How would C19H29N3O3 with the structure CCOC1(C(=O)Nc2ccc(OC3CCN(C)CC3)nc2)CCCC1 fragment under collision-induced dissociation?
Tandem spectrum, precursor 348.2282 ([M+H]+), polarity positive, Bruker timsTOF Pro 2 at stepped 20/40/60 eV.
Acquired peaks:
{70.066, 4} "C4H8N+"
{98.097, 69} "C6H12N+"
{137.035, 11} "C6H5N2O2+"
{177.103, 9} "C10H13N2O+"
{205.098, 7} "C11H13N2O2+"
{251.140, 9} "C13H19N2O3+"
{274.192, 3} "C16H24N3O+"
{348.229, 100} "C19H30N3O3+"
Ion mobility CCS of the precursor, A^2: 202.6
